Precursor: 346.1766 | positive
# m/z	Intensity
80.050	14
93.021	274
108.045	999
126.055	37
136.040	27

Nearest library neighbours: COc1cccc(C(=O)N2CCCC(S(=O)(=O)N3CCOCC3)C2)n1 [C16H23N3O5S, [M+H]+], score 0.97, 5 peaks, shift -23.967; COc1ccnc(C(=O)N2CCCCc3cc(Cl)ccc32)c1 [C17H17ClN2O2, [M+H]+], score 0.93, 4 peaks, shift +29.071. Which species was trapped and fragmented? [M+H]+. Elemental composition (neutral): C18H23N3O4. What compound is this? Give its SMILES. COc1cccc(C(=O)N2C(C(=O)N3CCCC3)CC3OCCC32)n1. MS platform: Bruker timsTOF Pro 2. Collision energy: 60 eV. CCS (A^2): 178.5.
